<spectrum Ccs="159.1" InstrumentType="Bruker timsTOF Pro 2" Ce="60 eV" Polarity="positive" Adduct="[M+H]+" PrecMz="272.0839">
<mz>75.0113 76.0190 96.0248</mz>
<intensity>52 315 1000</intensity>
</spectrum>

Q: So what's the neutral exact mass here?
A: 271.0757
Q: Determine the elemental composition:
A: C14H10FN3O2
Q: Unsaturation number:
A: 11
Q: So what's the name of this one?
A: 5-fluoro-2-[3-(4-methoxyphenyl)-1,2,4-oxadiazol-5-yl]pyridine
Q: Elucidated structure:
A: c1(OC)ccc(-c2noc(-c3ccc(F)cn3)n2)cc1
